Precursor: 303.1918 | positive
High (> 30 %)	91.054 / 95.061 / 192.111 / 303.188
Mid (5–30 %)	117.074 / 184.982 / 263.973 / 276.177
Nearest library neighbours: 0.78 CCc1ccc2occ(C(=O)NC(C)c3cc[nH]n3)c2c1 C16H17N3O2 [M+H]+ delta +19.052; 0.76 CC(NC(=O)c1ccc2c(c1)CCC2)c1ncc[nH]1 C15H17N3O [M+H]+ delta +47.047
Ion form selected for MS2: [M+H]+
Calculate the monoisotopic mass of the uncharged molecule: 302.1855
What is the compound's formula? C15H22N6O
Peak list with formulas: 276.177 C14H22N5O+; 192.111 C10H14N3O+; 95.061 C5H7N2+
Structure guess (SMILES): CCn1cc(NC(=O)C2CNCC2c2cnn(C)c2C)cn1
Instrument: Bruker timsTOF Pro 2
Energy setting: stepped 20/40/60 eV
CCS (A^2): 206.4
